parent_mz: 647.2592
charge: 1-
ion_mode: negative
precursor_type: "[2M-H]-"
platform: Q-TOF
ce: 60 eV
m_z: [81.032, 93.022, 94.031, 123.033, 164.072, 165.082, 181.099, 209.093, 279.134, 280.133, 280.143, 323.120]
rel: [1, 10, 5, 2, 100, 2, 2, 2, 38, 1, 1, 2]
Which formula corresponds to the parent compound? C15H20N2O6. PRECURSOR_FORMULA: C30H39N4O12-. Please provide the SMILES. COCCC(NC(=O)c1ccnc(OC2CCOC2)c1)C(=O)O. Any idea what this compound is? 4-methoxy-2-{[2-(oxolan-3-yloxy)pyridin-4-yl]formamido}butanoic acid.
